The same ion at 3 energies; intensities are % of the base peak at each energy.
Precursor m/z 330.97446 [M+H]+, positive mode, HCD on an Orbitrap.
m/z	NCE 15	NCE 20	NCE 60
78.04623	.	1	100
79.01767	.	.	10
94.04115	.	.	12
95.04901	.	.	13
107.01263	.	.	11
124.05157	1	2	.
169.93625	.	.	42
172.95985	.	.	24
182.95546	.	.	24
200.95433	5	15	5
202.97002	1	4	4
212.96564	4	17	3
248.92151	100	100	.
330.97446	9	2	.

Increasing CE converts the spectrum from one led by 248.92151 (C7H6BrO3S+) to one led by 78.04623 (C6H6+).
Q: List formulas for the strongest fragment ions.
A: 248.92151 C7H6BrO3S+, 172.95985 C6H6BrO+, 169.93625 C6H3BrO+, 78.04623 C6H6+
Q: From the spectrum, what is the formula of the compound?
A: C11H11BrN2O3S
Q: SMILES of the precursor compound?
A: COc1cc(S(=O)(=O)n2ccc(C)n2)ccc1Br
